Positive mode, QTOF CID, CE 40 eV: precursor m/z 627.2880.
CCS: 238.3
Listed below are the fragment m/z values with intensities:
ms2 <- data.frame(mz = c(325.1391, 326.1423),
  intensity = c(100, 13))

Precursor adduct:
[2M+Na]+
Which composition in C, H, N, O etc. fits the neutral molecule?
C14H18N6O2
Exercise: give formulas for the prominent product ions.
325.1391 C14H18N6NaO2+
